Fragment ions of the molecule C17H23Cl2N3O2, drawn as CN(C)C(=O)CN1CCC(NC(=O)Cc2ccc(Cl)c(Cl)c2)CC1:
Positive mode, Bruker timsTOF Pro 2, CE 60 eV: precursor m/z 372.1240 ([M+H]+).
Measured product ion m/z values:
70.066 : 21 "C4H8N+" / 96.081 : 3 "C6H10N+" / 123.000 : 2 "C7H4Cl+" / 158.977 : 100 "C7H5Cl2+" / 256.029 : 15 "C12H12Cl2NO+".
CCS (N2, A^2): 194.5
